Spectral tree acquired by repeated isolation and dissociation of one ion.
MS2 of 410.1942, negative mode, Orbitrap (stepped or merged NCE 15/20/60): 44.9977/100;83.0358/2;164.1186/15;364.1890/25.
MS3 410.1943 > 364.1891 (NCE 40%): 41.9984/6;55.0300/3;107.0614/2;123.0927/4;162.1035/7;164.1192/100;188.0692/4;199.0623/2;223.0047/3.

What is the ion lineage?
C20H24N7O3- -(CH2O2)-> C19H22N7O-
Question: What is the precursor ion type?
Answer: [M+HCOO]-
Question: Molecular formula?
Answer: C19H23N7O
Question: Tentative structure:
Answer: n1cn(C)nc1-c1cccc(NC(=O)N2CCC(c3cn[nH]c3C)CC2)c1
